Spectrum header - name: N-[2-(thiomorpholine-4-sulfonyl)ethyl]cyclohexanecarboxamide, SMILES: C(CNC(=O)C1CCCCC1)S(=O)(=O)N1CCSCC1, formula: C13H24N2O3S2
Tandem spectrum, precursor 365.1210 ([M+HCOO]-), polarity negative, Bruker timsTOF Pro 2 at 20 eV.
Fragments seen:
peak_mz  relative abundance
166.0002  0.26
259.1116  1.00
319.1150  0.51
Collision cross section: 184.7
